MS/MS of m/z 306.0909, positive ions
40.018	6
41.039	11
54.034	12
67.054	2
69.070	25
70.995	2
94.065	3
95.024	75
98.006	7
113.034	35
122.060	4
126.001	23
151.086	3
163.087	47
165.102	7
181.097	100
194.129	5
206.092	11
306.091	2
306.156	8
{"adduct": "[M+H]+", "neutral_mass": "305.0834", "candidate_formulas": "C14H15N3O3S (+0.7 ppm), C22H11NO (-1.4 ppm), C8H21Cl2N5OS (-2.5 ppm), C11H16FN3O4S (-3.1 ppm), C9H10F3N7O2 (-3.9 ppm); 29 CHNOPSFCl formulas within 5 ppm", "formula": "C14H15N3O3S", "fragments": "165.102 C9H13N2O+, 163.087 C9H11N2O+, 151.086 C8H11N2O+, 126.001 C5H4NOS+, 98.006 C4H4NS+, 95.024 C4H3N2O+, 69.070 C5H9+, 41.039 C3H5+", "smiles": "O=C(O)c1csc(NC(=O)c2ccn(C3CCCC3)n2)c1", "instrument": "Orbitrap ID-X, MSn scans merged into one pseudo-MS2", "collision_energy": "NCE 20/30/40/60 merged"}
